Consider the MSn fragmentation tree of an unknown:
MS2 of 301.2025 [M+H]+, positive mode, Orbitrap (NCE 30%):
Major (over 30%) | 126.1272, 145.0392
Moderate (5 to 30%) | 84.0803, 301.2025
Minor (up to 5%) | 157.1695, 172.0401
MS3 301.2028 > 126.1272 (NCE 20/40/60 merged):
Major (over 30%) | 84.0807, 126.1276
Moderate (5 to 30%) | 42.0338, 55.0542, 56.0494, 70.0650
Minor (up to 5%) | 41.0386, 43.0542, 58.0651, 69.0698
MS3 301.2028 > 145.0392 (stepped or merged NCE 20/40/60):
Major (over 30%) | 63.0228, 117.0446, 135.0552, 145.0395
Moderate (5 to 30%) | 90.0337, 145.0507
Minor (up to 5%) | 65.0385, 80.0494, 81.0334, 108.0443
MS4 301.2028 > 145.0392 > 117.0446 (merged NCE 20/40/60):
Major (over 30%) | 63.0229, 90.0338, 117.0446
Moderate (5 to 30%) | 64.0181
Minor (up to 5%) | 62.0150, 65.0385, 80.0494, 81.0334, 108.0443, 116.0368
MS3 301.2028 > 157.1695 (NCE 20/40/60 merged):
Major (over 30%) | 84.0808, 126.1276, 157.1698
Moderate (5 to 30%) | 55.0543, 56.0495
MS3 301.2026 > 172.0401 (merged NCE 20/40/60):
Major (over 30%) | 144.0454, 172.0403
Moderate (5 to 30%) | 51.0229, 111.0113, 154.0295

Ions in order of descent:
C17H25N4O+ -(C9H9N3O)-> C8H16N+
C17H25N4O+ -(C9H20N2)-> C8H5N2O+ -(CO)-> C7H5N2+
C17H25N4O+ -(C8H4N2O)-> C9H21N2+
Deduce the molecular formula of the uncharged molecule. C17H24N4O. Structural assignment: CC(C)N1CCC(N(C)C(=O)c2cnc3[nH]ccc3c2)CC1.
